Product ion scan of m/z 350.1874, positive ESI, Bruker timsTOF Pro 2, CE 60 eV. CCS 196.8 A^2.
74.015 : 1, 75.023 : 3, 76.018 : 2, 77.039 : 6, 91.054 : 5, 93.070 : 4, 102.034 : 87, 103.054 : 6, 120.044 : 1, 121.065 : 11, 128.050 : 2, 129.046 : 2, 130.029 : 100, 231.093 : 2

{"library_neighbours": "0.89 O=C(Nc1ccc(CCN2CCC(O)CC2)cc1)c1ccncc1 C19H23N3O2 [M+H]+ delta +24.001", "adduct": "[M+H]+", "formula": "C21H23N3O2", "diagnostic_ions": "91.054 = benzyl/tropylium; 77.039 = phenyl", "rdbe": "12", "smiles": "N#Cc1ccc(C(=O)Nc2ccc(CCN3CCC(O)CC3)cc2)cc1"}
